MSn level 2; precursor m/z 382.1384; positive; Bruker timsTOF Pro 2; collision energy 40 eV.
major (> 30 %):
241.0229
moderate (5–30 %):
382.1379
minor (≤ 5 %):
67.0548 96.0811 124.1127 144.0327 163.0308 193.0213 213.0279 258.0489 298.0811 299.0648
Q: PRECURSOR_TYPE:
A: [M+H]+
Q: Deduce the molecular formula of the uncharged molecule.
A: C18H18F3N3O3
Q: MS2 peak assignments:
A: 241.0229 C10H4F3N2O2+; 124.1127 C8H14N+; 67.0548 C5H7+
Q: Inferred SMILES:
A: O=C(c1ccc(-c2noc(C(F)(F)F)n2)cc1)N1CCCOC2CCCC21
